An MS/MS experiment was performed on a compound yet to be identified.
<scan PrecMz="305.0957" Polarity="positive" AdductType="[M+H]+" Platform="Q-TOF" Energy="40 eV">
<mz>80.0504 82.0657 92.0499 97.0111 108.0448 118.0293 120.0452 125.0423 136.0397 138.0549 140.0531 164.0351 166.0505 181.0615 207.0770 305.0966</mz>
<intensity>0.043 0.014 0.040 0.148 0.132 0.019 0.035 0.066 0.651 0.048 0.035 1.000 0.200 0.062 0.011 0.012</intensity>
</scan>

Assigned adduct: [M+H]+. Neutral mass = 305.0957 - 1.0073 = 304.0884 Da.
Exam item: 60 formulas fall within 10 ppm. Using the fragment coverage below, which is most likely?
C15H16N2O3S +0.9 ppm, 100%
C8H16N8OS2 -1.4 ppm, 100%
C12H17FN2O4S -2.9 ppm, 100%
C10H11F3N6O2 -3.7 ppm, 100%
C12H14F2N2O5 +4.4 ppm, 100%
Although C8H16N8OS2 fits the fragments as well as C15H16N2O3S does, the formula is C15H16N2O3S (+0.9 ppm, RDBE 9).
How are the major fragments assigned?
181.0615 C8H9N2O3+, loss of C7H8S
166.0505 C8H8NO3+, loss of C7H9NS
164.0351 C8H6NO3+, loss of C7H11NS
136.0397 C7H6NO2+, loss of C8H11NOS
125.0423 C7H9S+, loss of C8H8N2O3
108.0448 C6H6NO+, loss of C9H11NO2S
97.0111 C5H5S+, loss of C10H12N2O3
Suggested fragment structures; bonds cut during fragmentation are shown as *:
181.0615 *NC(=O)c1cc(C(=O)O)cnc1C
166.0505 *C(=O)c1cc(C(=O)O)cnc1C
164.0351 *C(=O)c1cc(C(=O)O)cnc1C
136.0397 *c1cc(C(=O)O)cnc1C
The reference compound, Cc1ncc(C(=O)O)cc1C(=O)NC(C)Cc1ccsc1, has the formula C15H16N2O3S.
WARNING: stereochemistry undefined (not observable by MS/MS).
